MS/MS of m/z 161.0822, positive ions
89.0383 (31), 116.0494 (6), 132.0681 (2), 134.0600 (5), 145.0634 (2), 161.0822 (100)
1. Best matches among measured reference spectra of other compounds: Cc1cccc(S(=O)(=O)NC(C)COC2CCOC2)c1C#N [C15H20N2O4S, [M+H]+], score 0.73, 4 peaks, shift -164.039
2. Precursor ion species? [M+H]+
3. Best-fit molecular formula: C8H8N4
4. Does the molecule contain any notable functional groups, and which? benzene ring
5. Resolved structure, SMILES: NNc1nncc2ccccc12
6. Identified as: hydralazine
7. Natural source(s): Achillea pseudopectinata, Achillea odorata
8. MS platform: Orbitrap ID-X
9. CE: 20% (normalized)
